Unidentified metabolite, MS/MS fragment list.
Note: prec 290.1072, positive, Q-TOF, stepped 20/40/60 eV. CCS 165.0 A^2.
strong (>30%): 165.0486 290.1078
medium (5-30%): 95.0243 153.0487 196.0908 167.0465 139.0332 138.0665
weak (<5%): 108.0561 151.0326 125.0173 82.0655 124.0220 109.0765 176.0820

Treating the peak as [M+H]+ leaves a neutral of 290.1072 - 1.0073 = 289.0999 Da.
Filtering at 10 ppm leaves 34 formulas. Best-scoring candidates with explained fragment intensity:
C13H15N5OS +0.7 ppm, 97%
C10H16FN5O2S -3.3 ppm, 97%
C11H20N3O2PS -5.1 ppm, 97%
C12H20ClN3OS -5.7 ppm, 96%
Parsimony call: C13H15N5OS (+0.7 ppm, RDBE 9) beats C10H16FN5O2S, which covers the fragments equally but needs more heteroatom kinds.
Peak-by-peak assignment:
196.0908 C9H14N3S+, loss of C4H2N2O
165.0486 C8H9N2S+, loss of C5H7N3O
153.0487 C7H9N2S+, loss of C6H7N3O
139.0332 C6H7N2S+, loss of C7H9N3O
138.0665 C6H8N3O+, loss of C7H8N2S
108.0561 C5H6N3+, loss of C8H10N2OS
95.0243 C4H3N2O+, loss of C9H13N3S
Cleavage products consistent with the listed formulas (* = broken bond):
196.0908 *N(C)Cc1c(C)nc2sc(C)cn12
165.0486 *Cc1c(C)nc2sc(C)cn12
153.0487 *c1c(C)nc2sc(C)cn12
138.0665 *CN(C)C(=O)c1cc[nH]n1
Our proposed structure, Cc1cn2c(CN(C)C(=O)c3cc[nH]n3)c(C)nc2s1, matches the formula C13H15N5OS.
